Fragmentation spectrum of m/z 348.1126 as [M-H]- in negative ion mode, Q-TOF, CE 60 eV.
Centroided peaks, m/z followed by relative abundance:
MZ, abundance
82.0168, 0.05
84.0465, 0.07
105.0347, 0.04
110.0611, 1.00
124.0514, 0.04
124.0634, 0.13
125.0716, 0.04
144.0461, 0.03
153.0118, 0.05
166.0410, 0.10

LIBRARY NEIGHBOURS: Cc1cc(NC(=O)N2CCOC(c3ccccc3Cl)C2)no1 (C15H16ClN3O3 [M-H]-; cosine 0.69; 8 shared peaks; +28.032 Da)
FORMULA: C17H20ClN3O3
RDBE: 9
NAME: 2-(3-chlorophenyl)-N-[5-(propan-2-yl)-1,2-oxazol-3-yl]morpholine-4-carboxamide
SMILES: CC(C)c1cc(NC(=O)N2CCOC(c3cccc(Cl)c3)C2)no1
